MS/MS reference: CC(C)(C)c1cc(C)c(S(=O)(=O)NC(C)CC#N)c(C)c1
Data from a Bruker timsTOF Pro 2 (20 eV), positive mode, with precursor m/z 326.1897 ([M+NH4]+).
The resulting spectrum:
m/z 161.1331(1.00)[C12H17+]  225.0945(0.67)[C12H17O2S+]  189.1387(0.20)  179.1436(0.05)  268.1373(0.03)[C14H22NO2S+]  212.0746(0.03)[C10H14NO2S+]  309.1627(0.03)[C16H25N2O2S+]  253.1010(0.02)[C12H17N2O2S+]
CCS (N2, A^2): 270.4
